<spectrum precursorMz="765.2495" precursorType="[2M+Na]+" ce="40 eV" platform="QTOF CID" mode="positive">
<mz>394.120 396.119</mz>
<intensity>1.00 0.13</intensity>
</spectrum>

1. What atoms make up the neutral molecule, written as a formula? C19H21N3O3S
2. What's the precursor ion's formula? C38H42N6NaO6S2+
3. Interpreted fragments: 394.120 C19H21N3NaO3S+
